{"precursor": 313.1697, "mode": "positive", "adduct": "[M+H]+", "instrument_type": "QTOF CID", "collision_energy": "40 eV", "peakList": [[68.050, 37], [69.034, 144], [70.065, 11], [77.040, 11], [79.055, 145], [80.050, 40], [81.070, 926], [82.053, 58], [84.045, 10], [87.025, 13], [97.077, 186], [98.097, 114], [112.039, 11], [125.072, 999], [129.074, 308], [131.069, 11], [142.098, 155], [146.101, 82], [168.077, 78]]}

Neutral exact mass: 312.1620
Which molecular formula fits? C14H24N4O2S
Proposed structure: CSC1CCCCC1NC(=O)NCCCc1nc(C)no1
